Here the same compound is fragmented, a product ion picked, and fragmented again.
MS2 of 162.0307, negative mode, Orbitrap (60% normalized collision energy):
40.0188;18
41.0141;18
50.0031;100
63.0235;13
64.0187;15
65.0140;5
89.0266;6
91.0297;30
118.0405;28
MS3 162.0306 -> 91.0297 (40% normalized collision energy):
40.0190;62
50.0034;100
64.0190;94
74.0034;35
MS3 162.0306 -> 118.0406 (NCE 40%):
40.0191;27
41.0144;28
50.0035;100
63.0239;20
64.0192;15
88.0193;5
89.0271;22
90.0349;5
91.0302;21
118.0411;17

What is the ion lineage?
C7H4N3O2- -(CO2)-> C6H4N3-
Adduct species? [M-H]-
Elemental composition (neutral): C7H5N3O2
Q: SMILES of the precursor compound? O=C(O)c1ccc2nncn2c1
